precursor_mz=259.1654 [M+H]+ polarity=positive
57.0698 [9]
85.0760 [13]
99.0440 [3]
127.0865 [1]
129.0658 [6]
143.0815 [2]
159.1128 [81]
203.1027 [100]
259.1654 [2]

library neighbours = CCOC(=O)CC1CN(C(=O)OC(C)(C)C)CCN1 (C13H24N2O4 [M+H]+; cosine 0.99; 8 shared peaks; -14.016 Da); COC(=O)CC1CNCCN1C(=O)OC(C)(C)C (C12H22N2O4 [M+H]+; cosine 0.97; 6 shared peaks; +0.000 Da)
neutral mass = 258.1580
candidate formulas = C12H22N2O4 (+0.6 ppm), C13H18N6 (-4.5 ppm)
formula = C12H22N2O4
precursor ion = C12H23N2O4+
fragments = 203.1027 C8H15N2O4+, 159.1128 C7H15N2O2+, 129.0658 C5H9N2O2+, 85.0760 C4H9N2+, 57.0698 C4H9+
neutral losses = C4H8 (butene) to 203.1027, C5H8O2 (a Boc group, as isobutene + CO2) to 159.1128
smiles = COC(=O)CC1CN(C(=O)OC(C)(C)C)CCN1
instrument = Orbitrap ID-X
collision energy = NCE 15%
